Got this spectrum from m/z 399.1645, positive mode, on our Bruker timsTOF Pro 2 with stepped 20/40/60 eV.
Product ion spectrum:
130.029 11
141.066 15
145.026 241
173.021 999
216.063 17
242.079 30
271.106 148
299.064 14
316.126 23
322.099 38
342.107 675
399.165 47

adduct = [M+H]+
neutral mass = 398.1566
formula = C18H21F3N4O3
rdbe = 9
smiles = O=C(CN1CCN(C(=O)c2ccccc2C(F)(F)F)CC1)NC(=O)NC1CC1
name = 3-cyclopropyl-1-(2-{4-[2-(trifluoromethyl)benzoyl]piperazin-1-yl}acetyl)urea
